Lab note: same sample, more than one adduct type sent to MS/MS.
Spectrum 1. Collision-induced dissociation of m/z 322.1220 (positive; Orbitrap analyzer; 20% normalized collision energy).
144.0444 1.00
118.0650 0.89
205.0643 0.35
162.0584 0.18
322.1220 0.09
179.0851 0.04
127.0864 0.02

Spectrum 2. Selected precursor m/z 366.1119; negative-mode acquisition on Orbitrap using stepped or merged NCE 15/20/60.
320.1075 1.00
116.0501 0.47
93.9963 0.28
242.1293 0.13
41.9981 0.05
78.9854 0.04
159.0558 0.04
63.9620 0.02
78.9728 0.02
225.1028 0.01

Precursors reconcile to 321.1147 from 322.1220 as [M+H]+, 321.1137 from 366.1119 as [M+HCOO]-.
Formula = C15H19N3O3S
Fragments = from the [M+HCOO]- precursor, 320.1075 C15H18N3O3S-; 242.1293 C14H16N3O-; 116.0501 C8H6N-; 93.9963 CH4NO2S-; 41.9981 CNO-
Name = N-(1-methanesulfonylpiperidin-3-yl)-1H-indole-2-carboxamide
Smiles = CS(=O)(=O)N1CCCC(NC(=O)c2cc3ccccc3[nH]2)C1
